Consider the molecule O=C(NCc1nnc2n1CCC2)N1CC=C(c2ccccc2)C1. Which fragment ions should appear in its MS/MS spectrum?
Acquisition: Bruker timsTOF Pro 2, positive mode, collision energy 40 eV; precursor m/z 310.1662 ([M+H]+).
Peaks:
122.0716 100
128.0623 6
129.0701 23
146.0969 5
165.0774 96
CCS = 181.9
